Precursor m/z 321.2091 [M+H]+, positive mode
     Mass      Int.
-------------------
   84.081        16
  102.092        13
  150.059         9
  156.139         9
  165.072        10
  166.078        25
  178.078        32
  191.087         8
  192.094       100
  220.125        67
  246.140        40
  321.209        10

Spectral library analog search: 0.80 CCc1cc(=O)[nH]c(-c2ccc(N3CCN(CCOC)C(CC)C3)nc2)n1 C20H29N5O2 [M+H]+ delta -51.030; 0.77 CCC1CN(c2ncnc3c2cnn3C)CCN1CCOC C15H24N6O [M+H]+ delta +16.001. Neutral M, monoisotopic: 320.2012. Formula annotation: C17H25FN4O. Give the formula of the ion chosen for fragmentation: C17H26FN4O+. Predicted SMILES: OC(C)CN1CCN(c2nc3ccc(F)cc3n2C)CC1CC. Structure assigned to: 1-[2-ethyl-4-(6-fluoro-1-methyl-1H-1,3-benzodiazol-2-yl)piperazin-1-yl]propan-2-ol. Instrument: Bruker timsTOF Pro 2. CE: 40 eV. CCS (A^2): 173.4.
